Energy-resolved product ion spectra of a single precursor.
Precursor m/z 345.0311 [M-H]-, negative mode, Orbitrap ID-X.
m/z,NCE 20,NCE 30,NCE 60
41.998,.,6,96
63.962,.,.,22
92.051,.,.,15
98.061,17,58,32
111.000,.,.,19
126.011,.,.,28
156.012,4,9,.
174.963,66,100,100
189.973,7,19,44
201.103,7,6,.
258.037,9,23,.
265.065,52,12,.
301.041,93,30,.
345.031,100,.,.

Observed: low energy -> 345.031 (C13H14ClN2O5S-) base peak; high energy -> 174.963 (C6H4ClO2S-) base peak.
{"fragments": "301.041 C12H14ClN2O3S-, 265.065 C12H13N2O3S-, 258.037 C11H13ClNO2S-, 189.973 C6H5ClNO2S-, 174.963 C6H4ClO2S-, 111.000 C6H4Cl-, 98.061 C5H8NO-, 92.051 C6H6N-", "formula": "C13H15ClN2O5S", "smiles": "NC(=O)C1CCCN(S(=O)(=O)c2ccc(C(=O)O)cc2Cl)C1"}
